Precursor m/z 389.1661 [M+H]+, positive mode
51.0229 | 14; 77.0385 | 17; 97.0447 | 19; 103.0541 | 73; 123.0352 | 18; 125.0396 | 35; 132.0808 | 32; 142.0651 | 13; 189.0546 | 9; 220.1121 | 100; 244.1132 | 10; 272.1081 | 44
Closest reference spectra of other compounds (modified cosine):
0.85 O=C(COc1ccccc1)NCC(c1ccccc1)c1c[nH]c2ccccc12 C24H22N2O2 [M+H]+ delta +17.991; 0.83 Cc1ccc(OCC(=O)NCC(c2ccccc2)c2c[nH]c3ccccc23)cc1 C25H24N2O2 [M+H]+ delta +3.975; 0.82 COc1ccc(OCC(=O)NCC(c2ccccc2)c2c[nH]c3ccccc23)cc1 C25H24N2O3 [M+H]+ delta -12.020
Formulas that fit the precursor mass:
C24H21FN2O2 (+0.3 ppm), C11H29ClN8OS2 (-1.6 ppm), C14H27F2N2O6P (+3.5 ppm); 60 CHNOPSFCl formulas within 5 ppm
Elemental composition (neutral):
C24H21FN2O2
Double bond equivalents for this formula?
15
What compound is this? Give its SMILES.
O=C(COc1ccc(F)cc1)NCC(c1ccccc1)c1c[nH]c2ccccc12
Instrument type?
Orbitrap ID-X, MSn scans merged into one pseudo-MS2
CE:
stepped or merged NCE 15/20/40/60
